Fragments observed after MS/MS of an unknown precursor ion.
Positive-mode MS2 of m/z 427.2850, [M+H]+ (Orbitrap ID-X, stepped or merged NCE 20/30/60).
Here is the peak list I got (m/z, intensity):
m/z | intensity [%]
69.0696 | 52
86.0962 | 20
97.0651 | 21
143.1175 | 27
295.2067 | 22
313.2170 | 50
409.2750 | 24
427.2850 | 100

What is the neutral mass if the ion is [M+H]+? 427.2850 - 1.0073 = 426.2777 Da.
Formula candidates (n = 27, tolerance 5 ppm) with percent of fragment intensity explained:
C18H40FN4O4P +1.4 ppm, 54%
C27H38O4 +1.7 ppm, 54%
C17H36F2N6O4 +2.6 ppm, 54%
Tied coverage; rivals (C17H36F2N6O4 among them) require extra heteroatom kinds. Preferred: C27H38O4, +1.7 ppm, RDBE 9.
Product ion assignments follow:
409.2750 C27H37O3+, loss of water (H2O)
313.2170 C21H29O2+, loss of C6H10O2
295.2067 C21H27O+, loss of C6H12O3
97.0651 C6H9O+, loss of C21H30O3
69.0696 C5H9+, loss of C22H30O4; prenyl cation
What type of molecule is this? Lipids and lipid-like molecules > Prenol lipids
Confirmed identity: (25R)-Spirost-4-ene-3,12-dione, C27H38O4, CC1CCC2(OC1)OC1CC3C4CCC5=CC(=O)CCC5(C)C4CC(=O)C3(C)C1C2C
